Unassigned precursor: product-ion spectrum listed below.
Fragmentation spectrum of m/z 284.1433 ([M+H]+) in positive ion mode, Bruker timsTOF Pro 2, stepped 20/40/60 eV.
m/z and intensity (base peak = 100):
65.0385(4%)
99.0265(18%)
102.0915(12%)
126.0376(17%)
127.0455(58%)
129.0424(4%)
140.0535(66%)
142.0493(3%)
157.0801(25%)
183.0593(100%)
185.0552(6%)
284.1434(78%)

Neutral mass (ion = [M+H]+): 284.1433 - 1.0073 = 283.1360 Da.
Mass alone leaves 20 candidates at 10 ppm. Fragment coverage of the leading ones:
C10H22FN3O3S -2.0 ppm, 37%
C13H21N3O2S +2.0 ppm, 96%
C12H23ClFNO3 +3.4 ppm, 36%
C11H23FNO4P +4.1 ppm, 45%
C8H22ClN7S +5.1 ppm, 64%
Assigned: C13H21N3O2S; ppm error +2.0; rings + double bonds 5.
Annotated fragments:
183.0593 C8H11N2OS+, loss of C5H11NO
157.0801 C7H13N2S+, loss of C6H9NO2
140.0535 C7H10NS+, loss of C6H12N2O2
127.0455 C6H9NS+, loss of C7H13N2O2
126.0376 C6H8NS+, loss of C7H14N2O2
Structure: Cc1nc(C)c(CCNC(=O)NCC2CCOC2)s1 (C13H21N3O2S).
Record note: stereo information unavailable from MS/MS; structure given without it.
